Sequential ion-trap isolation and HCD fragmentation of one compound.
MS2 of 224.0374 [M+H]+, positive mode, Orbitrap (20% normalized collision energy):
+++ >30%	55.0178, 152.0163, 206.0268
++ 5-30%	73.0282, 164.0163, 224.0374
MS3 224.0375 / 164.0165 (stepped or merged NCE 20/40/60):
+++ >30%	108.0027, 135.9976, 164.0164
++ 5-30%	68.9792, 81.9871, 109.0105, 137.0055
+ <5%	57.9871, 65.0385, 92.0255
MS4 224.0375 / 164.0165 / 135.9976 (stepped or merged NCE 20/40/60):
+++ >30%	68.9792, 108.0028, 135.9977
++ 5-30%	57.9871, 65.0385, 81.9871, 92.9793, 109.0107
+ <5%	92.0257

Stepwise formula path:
C10H10NO3S+, minus C2H4O2 gives C8H6NOS+, minus CH2N gives C7H4OS+
1. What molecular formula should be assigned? C10H9NO3S
2. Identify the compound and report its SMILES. O=C(O)CCn1sc2ccccc2c1=O
